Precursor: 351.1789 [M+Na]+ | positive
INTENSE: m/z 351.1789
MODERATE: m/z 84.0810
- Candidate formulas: C18H32OS2 (+0.7 ppm), C18H24N4O2 (-0.8 ppm), C13H24F4N4O (+3.2 ppm), C11H21FN10O (+3.9 ppm); 16 CHNOPSFCl formulas within 5 ppm
- Predicted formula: C18H24N4O2
- Elucidated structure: Cc1cc(C)c(C#N)c(N2CCOC(C(=O)N3CCCCC3)C2)n1
- Instrument: Orbitrap ID-X
- CE: stepped or merged NCE 20/45/60
